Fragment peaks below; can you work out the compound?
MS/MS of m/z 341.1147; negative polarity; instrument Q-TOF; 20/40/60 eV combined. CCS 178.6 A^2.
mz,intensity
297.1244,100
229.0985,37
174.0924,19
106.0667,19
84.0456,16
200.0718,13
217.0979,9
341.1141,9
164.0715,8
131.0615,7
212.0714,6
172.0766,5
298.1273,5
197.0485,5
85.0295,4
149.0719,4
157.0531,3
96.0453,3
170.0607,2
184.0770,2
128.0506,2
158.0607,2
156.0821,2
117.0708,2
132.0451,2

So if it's [M-H]-, the molecule itself is 341.1147 + 1.0073 = 342.1220 Da.
A 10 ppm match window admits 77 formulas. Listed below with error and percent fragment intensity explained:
C11H18N8O3S -0.8 ppm, 97%
C18H18N2O5 +1.2 ppm, 98%
C16H20F2N2O2S +1.8 ppm, 98%
C12H19N6O4P +4.2 ppm, 98%
Result: C18H18N2O5 (+1.2 ppm, RDBE 11). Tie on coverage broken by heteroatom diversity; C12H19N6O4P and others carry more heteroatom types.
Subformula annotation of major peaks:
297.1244 C17H17N2O3-, loss of carbon dioxide (CO2)
229.0985 C13H13N2O2-, loss of C5H4O3
217.0979 C12H13N2O2-, loss of C6H4O3
200.0718 C12H10NO2-, loss of C6H7NO3
174.0924 C11H12NO-, loss of C7H5NO4
106.0667 C7H8N-, loss of C11H9NO5
84.0456 C4H6NO-, loss of C14H11NO4
Candidate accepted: CN(C(=O)C1CC1)c1ccccc1C(=O)NCc1ccc(C(=O)O)o1, C18H18N2O5.
